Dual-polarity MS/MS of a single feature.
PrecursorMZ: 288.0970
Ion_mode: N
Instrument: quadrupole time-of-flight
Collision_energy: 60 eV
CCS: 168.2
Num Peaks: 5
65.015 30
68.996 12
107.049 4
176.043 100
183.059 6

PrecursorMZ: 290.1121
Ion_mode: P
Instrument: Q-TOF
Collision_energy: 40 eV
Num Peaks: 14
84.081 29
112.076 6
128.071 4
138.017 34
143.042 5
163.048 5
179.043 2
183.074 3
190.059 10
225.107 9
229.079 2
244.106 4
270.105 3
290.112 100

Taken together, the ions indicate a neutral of 289.1043 from 288.0970 as [M-H]-, 289.1048 from 290.1121 as [M+H]+.
Which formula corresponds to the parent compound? C12H14F3N3O2
Fragment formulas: from the [M-H]- precursor, 176.043 C6H5F3N3-, 68.996 CF3-
Annotated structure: Cc1nc(N2CCCC(C(=O)O)C2)cc(C(F)(F)F)n1
